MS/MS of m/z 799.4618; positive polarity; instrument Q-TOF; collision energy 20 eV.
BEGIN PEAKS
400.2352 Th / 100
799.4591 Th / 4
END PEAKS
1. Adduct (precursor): [2M+H]+
2. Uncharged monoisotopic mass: 399.2270
3. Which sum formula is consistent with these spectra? C21H29N5O3
